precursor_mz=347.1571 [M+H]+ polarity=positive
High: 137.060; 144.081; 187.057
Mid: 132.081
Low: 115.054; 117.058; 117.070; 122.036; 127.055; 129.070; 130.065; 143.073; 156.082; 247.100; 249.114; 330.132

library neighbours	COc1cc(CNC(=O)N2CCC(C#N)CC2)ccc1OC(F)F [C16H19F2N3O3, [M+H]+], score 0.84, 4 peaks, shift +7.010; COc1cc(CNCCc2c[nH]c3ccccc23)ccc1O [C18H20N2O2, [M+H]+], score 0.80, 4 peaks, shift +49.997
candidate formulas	C10H22F3N6O2P (+1.2 ppm), C13H26Cl2F2N4 (-1.3 ppm), C19H20F2N2O2 (+1.6 ppm); 66 CHNOPSFCl formulas within 10 ppm
formula	C19H20F2N2O2
fragments	187.057 C9H9F2O2+, 156.082 C8H11FNO+, 143.073 C10H9N+, 137.060 C8H9O2+
name	{[4-(difluoromethoxy)-3-methoxyphenyl]methyl}[2-(1H-indol-3-yl)ethyl]amine
smiles	COc1cc(CNCCc2c[nH]c3ccccc23)ccc1OC(F)F
instrument	Bruker timsTOF Pro 2
collision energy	40 eV
ccs	178.1
